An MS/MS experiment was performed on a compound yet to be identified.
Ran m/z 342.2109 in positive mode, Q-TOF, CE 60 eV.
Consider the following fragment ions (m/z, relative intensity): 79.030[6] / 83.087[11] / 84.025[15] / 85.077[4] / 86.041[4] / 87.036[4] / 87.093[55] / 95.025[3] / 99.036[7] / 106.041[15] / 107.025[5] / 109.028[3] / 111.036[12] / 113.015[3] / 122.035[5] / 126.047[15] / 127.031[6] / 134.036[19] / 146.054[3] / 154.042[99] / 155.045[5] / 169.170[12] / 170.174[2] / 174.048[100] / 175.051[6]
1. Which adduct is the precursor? [M+H]+
2. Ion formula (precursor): C16H26F2N5O+
3. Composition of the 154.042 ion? C6H5FN3O+
4. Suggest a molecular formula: C16H25F2N5O
5. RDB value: 6
6. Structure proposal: O=C(Nc1ccn(CC(F)F)n1)N1CCN(C2CCCCC2)CC1
